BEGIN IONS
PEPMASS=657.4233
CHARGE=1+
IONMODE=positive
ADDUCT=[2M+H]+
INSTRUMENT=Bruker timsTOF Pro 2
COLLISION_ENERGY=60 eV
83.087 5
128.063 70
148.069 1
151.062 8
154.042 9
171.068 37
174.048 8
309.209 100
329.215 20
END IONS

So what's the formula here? C16H26F2N4O. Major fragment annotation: 329.215 C16H27F2N4O+; 83.087 C6H11+. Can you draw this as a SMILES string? CC1CCC(C)(CNC(=O)Nc2cnn(C)c2C(F)F)C1(C)C.
